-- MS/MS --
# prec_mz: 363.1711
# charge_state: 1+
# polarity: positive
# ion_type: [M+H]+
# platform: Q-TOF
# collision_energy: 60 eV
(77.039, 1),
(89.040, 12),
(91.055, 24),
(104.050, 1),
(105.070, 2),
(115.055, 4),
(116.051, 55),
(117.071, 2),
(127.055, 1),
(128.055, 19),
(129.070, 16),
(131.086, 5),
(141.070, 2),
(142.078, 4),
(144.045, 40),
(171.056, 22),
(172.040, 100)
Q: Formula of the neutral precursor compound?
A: C22H22N2O3
Q: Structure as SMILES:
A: O=C(NCC1(c2ccccc2)CCOCC1)c1c[nH]c2ccccc2c1=O
Q: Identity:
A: 4-oxo-N-[(4-phenyloxan-4-yl)methyl]-1,4-dihydroquinoline-3-carboxamide
